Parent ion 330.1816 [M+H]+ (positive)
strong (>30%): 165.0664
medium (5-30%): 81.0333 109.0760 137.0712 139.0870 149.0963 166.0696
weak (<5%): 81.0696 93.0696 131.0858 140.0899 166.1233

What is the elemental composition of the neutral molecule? C18H23N3O3. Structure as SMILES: Cc1ccn(C)c(=O)c1NC(=O)N1CCC(C)CC1c1ccco1. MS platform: Bruker timsTOF Pro 2. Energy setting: 40 eV. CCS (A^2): 176.1.
